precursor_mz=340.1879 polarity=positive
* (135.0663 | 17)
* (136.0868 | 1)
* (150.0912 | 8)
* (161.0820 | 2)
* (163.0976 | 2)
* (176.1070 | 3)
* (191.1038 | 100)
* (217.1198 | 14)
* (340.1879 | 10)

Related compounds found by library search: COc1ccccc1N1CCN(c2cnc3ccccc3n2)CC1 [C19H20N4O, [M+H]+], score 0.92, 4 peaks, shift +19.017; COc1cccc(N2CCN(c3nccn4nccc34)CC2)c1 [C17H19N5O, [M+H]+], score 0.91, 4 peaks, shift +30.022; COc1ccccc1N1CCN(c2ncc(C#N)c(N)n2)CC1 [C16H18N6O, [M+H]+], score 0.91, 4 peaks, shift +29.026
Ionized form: [M+H]+
Anyone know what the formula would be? C17H21N7O
Q: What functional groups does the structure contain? methoxy; aniline nitrogen; benzene ring; piperazine; pyrimidine
Any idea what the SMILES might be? CCn1nnc2c(N3CCN(c4ccccc4OC)CC3)ncnc21
Instrument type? Orbitrap ID-X
Collision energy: NCE 30%
